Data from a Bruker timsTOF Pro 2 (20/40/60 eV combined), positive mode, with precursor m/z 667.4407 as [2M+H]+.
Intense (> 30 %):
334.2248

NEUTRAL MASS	333.2165
FORMULA	C17H27N5O2
GROUPS	lactam, alcohol, piperazine, pyrrolidine, pyrimidine
NAME	4-{6-[3-(hydroxymethyl)-3-(propan-2-yl)pyrrolidin-1-yl]pyrimidin-4-yl}-1-methylpiperazin-2-one
SMILES	CC(C)C1(CO)CCN(c2cc(N3CCN(C)C(=O)C3)ncn2)C1
